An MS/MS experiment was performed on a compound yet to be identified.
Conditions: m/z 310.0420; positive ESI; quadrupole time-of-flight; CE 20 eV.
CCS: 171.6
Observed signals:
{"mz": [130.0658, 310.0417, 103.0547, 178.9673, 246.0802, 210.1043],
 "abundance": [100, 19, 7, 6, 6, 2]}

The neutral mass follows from [M+H-NH3]+ as 310.0420 + 16.0193 = 326.0613 Da.
95 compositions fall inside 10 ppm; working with C13H15ClN4O2S (+2.6 ppm; RDBE 8).
Main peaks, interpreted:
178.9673 C4H4ClN2O2S+, loss of C9H9N
130.0658 C9H8N+, loss of C4H5ClN2O2S
103.0547 C8H7+, loss of C5H6ClN3O2S
Possible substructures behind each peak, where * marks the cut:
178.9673 *S(=O)(=O)c1c(Cl)cnn1C
130.0658 *C1Cc2ccccc2C1N
The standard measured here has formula C13H15ClN4O2S and structure Cn1ncc(Cl)c1S(=O)(=O)NC1Cc2ccccc2C1N.
